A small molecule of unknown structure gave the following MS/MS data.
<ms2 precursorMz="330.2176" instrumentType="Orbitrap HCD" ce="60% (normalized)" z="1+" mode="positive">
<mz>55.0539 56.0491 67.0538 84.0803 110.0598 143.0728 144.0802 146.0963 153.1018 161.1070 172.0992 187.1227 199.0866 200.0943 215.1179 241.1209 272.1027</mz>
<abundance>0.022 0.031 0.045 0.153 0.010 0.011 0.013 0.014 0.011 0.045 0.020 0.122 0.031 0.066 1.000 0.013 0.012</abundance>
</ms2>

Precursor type [M+H]+; M(neutral) = 330.2176 - 1.0073 = 329.2103 Da.
How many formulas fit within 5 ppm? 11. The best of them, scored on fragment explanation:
C19H27N3O2 0.0 ppm, 99%
C9H25F2N9O2 +1.2 ppm, 88%
C14H28ClN7 +2.6 ppm, 84%
C12H24FN9O +4.7 ppm, 89%
C19H27N3O2 is favoured by the fragmentation data (0.0 ppm; RDBE 8).
Proposed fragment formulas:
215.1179 C13H15N2O+, loss of C6H13NO
200.0943 C12H12N2O+, loss of C7H16NO
199.0866 C12H11N2O+, loss of C7H17NO
187.1227 C12H15N2+, loss of C7H13NO2
161.1070 C10H13N2+, loss of C9H15NO2
84.0803 C5H10N+, loss of C14H18N2O2
67.0538 C5H7+, loss of C14H21N3O2
Structural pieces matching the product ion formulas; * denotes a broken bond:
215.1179 *Cc1c(C)[nH]c2ccc(N(C)C)cc2c1=O
200.0943 *c1c(C)[nH]c2ccc(N(C)C)cc2c1=O
199.0866 *c1c(C)[nH]c2ccc(N(C)C)cc2c1=O
Output: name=6-(dimethylamino)-3-[(2,6-dimethyl-4-morpholinyl)methyl]-2-methyl-4-quinolinol; formula=C19H27N3O2; smiles=Cc1[nH]c2ccc(N(C)C)cc2c(=O)c1CN1CC(C)OC(C)C1
